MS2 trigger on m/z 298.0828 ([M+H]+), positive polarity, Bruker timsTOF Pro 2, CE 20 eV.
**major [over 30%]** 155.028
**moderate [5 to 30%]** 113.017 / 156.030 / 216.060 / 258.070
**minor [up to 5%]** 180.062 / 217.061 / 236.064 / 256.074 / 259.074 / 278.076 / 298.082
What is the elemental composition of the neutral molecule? C13H13F2N3OS. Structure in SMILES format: CC(=O)Nc1nc(CNc2cccc(C(F)F)c2)cs1. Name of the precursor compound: N-[4-({[3-(difluoromethyl)phenyl]amino}methyl)-1,3-thiazol-2-yl]acetamide.
